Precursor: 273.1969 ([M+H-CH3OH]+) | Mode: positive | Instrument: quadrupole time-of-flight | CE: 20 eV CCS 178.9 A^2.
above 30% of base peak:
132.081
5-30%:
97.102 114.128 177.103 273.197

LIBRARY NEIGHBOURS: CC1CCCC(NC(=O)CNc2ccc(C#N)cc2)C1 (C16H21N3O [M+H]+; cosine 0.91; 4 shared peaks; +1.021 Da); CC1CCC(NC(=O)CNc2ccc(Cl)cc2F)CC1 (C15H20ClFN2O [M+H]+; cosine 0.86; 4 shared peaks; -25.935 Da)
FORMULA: C18H28N2O2
FRAGMENTS: 132.081 C9H10N+; 114.128 C7H16N+; 97.102 C7H13+
NAME: 2-{[3-(1-methoxyethyl)phenyl]amino}-N-(2-methylcyclohexyl)acetamide
SMILES: COC(C)c1cccc(NCC(=O)NC2CCCCC2C)c1
